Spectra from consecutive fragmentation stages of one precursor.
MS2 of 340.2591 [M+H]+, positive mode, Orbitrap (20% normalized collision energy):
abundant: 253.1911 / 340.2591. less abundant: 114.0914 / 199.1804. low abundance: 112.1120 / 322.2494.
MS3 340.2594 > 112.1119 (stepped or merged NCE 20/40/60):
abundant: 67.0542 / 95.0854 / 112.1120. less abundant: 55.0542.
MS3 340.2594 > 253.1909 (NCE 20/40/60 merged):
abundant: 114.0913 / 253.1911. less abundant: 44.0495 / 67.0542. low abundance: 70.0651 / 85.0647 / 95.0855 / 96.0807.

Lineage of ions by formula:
C18H34N3O3+ -(C11H20N2O3)-> C7H14N+
C18H34N3O3+ -(C4H9NO)-> C14H25N2O2+
1. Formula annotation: C18H33N3O3
2. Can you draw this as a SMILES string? O=C(CN1CCCC1CO)NCC1(N2CCOCC2)CCCCC1
